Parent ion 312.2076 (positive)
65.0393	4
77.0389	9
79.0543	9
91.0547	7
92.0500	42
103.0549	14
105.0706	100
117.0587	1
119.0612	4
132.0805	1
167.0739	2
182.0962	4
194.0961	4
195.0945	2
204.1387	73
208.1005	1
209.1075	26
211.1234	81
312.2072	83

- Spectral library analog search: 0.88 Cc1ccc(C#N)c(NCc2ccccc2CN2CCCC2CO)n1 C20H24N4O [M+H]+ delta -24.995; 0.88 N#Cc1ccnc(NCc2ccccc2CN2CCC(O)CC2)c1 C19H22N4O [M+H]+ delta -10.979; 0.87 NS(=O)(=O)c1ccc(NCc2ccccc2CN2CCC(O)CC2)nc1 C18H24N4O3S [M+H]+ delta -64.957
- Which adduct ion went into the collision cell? [M+H]+
- Empirical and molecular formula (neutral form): C19H25N3O
- Does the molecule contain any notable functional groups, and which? alcohol, tertiary amine, benzene ring, pyridine, piperidine
- Translate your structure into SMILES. Cc1cccc(NCc2ccccc2CN2CCC(O)CC2)n1
- Instrument: Bruker timsTOF Pro 2
- CE: stepped 20/40/60 eV
- Collision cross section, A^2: 171.7
